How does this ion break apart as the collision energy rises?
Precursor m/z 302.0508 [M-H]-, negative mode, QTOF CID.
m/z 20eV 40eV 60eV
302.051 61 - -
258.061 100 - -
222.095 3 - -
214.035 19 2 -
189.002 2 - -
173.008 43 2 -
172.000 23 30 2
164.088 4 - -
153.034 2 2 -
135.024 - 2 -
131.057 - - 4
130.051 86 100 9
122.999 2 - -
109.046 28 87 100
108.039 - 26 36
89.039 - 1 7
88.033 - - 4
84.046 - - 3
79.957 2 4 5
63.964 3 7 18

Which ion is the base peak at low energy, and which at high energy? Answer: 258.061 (C11H13FNO3S-) and 109.046 (C7H6F-), respectively.
1. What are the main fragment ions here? 258.061 C11H13FNO3S-; 214.035 C9H9FNO2S-; 173.008 C7H6FO2S-; 172.000 C7H5FO2S-; 130.051 C5H8NO3-; 109.046 C7H6F-; 108.039 C7H5F-; 63.964 O2S-
2. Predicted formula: C12H14FNO5S
3. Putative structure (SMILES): O1CCN(S(=O)(=O)Cc2cccc(F)c2)C(C(=O)O)C1
